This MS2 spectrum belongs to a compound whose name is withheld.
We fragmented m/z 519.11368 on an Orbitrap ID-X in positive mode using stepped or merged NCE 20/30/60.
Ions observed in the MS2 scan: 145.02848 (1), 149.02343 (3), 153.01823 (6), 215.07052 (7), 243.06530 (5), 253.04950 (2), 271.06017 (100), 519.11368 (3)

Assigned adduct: [M+H]+. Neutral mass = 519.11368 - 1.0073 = 518.1064 Da.
Filtering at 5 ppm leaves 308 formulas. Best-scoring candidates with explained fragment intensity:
C19H19N8O8P +0.1 ppm, 100%
C27H25Cl2FO5 +0.2 ppm, 100%
C20H19ClN8O7 -0.2 ppm, 100%
C17H22N6O11S -0.6 ppm, 100%
C24H22O13 +0.7 ppm, 100%
Coverage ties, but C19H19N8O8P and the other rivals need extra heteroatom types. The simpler C24H22O13 is right (+0.7 ppm; RDBE 14).
Going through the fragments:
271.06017 C15H11O5+, loss of C9H12O8
243.06530 C14H11O4+, loss of C10H12O9
153.01823 C7H5O4+, loss of C17H18O9; flavonoid A-ring RDA ion (1,3A+)
Fragment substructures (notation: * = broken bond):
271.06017 *Oc1cc(O)c2c(=O)c(-c3ccc(O)cc3)coc2c1
The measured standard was Malonylgenistin (C24H22O13), SMILES O=C(O)CC(=O)OCC1OC(Oc2cc(O)c3c(=O)c(-c4ccc(O)cc4)coc3c2)C(O)C(O)C1O.
